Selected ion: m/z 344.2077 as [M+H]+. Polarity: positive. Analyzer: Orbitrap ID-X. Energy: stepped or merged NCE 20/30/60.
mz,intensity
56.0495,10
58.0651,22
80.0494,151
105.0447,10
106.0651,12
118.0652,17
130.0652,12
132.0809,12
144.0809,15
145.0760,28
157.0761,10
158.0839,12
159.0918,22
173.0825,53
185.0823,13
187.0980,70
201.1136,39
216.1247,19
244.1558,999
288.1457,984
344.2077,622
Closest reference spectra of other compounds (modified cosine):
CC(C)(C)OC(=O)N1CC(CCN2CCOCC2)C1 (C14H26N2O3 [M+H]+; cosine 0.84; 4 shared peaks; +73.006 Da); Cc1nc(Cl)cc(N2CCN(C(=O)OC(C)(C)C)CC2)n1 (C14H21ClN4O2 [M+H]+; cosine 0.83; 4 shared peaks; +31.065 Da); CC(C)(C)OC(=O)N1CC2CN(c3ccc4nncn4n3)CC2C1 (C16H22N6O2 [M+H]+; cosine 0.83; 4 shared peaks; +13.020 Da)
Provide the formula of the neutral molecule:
C18H25N5O2
Assigned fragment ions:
288.1457 C14H18N5O2+, 244.1558 C13H18N5+, 201.1136 C11H13N4+, 187.0980 C10H11N4+, 173.0825 C9H9N4+, 80.0494 C5H6N+
Structure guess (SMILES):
CC(C)(C)OC(=O)N1CCCN(c2cc(-c3ccncc3)[nH]n2)CC1
